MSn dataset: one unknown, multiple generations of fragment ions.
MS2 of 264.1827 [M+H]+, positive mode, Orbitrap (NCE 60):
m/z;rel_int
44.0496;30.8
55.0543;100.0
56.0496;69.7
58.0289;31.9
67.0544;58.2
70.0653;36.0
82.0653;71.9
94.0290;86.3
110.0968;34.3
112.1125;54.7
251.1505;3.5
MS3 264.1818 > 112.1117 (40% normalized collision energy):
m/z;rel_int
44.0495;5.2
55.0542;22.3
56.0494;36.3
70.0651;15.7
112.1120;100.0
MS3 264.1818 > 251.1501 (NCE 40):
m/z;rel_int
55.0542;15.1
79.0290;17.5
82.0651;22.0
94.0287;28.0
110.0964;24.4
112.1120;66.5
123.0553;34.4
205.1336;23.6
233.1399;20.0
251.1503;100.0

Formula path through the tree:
C13H22N5O+ -(C6H8N4O)-> C7H14N+
1. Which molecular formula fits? C13H21N5O
2. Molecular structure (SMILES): CNC(=O)c1ccc(N2CCC(CCN)CC2)nn1
